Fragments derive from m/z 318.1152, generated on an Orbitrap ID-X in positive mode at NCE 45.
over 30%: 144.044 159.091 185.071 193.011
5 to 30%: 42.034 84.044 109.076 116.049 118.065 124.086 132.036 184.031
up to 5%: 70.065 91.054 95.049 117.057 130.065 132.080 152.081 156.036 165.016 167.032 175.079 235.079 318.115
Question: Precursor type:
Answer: [M+H]+
Question: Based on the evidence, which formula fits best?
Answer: C15H13F2N5O
Question: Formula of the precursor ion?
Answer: C15H14F2N5O+
Question: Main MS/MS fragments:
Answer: 185.071 C11H9N2O+; 159.091 C10H11N2+; 132.036 C4H4F2N3+
Question: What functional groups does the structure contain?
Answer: amide, benzene ring, pyrazole
Question: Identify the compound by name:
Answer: N-[1-(difluoromethyl)-1H-pyrazol-4-yl]-3-methyl-1-phenyl-1H-pyrazole-4-carboxamide
Question: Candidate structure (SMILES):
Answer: Cc1nn(-c2ccccc2)cc1C(=O)Nc1cnn(C(F)F)c1
